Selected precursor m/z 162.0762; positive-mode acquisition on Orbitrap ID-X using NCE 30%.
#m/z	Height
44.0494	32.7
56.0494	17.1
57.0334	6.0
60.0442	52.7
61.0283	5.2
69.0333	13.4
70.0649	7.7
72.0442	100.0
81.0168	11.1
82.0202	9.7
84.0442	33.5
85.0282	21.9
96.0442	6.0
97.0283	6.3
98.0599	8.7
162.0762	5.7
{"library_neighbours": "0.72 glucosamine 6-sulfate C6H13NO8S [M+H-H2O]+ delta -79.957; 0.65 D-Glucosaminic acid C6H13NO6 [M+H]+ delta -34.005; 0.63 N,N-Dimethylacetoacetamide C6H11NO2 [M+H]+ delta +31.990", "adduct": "[M+H-H2O]+", "neutral_mass": "179.0794", "formula": "C6H13NO5", "np_class": "Carbohydrates > Aminosugars and aminoglycosides > Aminosugars", "groups": "aldehyde, alcohol, primary amine", "smiles": "OC(C(N)C=O)C(O)C(O)CO", "reported_from": "Escherichia coli"}
